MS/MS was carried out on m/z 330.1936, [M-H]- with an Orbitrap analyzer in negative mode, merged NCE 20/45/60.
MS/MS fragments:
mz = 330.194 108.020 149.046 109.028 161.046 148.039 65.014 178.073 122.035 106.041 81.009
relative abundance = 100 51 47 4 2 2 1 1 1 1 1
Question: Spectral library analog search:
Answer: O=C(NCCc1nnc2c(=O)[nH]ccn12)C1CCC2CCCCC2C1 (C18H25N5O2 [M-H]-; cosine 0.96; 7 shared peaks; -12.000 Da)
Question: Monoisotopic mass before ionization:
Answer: 331.2008
Question: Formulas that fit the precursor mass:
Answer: C17H25N5O2 (+0.2 ppm), C14H29ClF3N3 (+2.0 ppm), C12H26ClN9 (+2.7 ppm); 10 CHNOPSFCl formulas within 5 ppm
Question: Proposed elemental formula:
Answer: C17H25N5O2
Question: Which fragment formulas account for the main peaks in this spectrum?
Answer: 149.046 C6H5N4O-
Question: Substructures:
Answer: amide
Question: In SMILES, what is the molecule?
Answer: N(CCc1nnc2c(=O)[nH]ccn12)C(=O)C1CCC(C(C)C)CC1
